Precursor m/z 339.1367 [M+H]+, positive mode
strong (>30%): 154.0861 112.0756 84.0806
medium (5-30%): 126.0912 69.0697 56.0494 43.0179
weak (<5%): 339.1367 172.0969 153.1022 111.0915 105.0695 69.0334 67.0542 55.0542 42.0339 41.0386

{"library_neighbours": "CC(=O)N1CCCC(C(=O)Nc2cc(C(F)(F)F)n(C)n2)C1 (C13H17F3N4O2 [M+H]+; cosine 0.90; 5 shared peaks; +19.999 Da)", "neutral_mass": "338.1300", "formula": "C16H22N2O4S", "precursor_ion": "C16H23N2O4S+", "groups": "amide; sulfonamide; benzene ring; piperidine", "smiles": "CC(=O)N1CCCC(C(=O)NS(=O)(=O)c2ccc(C)c(C)c2)C1", "instrument": "Orbitrap ID-X, MSn scans merged into one pseudo-MS2", "collision_energy": "merged NCE 15/20/40/60"}
